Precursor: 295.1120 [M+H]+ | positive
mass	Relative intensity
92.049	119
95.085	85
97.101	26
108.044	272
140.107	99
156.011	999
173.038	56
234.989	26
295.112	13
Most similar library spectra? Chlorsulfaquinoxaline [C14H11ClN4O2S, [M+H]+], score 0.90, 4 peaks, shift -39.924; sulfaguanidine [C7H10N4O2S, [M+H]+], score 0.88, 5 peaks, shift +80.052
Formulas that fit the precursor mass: C14H16ClFN4 (-0.1 ppm), C14H18N2O3S (+3.1 ppm), C13H23ClO3S (-3.1 ppm), C13H20ClFO4 (+4.4 ppm); 16 CHNOPSFCl formulas within 5 ppm
Q: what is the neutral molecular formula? C14H18N2O3S
Structure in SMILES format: O=C(NS(=O)(=O)Cc1cccnc1)C1CCC2CC2C1
Instrument: Orbitrap ID-X
Collision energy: NCE 30%
